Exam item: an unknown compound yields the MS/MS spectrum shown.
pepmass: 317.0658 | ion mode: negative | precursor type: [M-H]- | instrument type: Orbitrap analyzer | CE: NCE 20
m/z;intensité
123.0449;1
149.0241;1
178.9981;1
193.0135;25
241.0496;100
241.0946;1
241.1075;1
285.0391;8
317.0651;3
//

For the [M-H]- case the neutral comes to 317.0658 + 1.0073 = 318.0731 Da.
For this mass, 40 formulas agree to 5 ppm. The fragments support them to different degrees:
C11H15ClN4O5 -0.1 ppm, 93%
C10H15N4O6P +0.5 ppm, 93%
C16H14O7 -2.8 ppm, 99%
C8H16ClFN4O6 -3.7 ppm, 98%
Tied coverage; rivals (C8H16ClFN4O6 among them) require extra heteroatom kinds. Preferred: C16H14O7, -2.8 ppm, RDBE 10.
MS2 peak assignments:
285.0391 C15H9O6-, loss of methanol (CH4O)
241.0496 C14H9O4-, loss of C2H4O3
193.0135 C9H5O5-, loss of C7H8O2
Substructures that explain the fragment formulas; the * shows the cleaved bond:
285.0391 *C(=O)c1cc(O)cc(O)c1C(=O)c1c(O)cc(C)cc1O
193.0135 *C(=O)c1c(O)cc(O)cc1C(=O)OC
Taxa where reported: Aspergillus wentii
Assigned: methyl 2-(2,6-dihydroxy-4-methylbenzoyl)-3,5-dihydroxybenzoate / C16H14O7 / COC(=O)c1cc(O)cc(O)c1C(=O)c1c(O)cc(C)cc1O
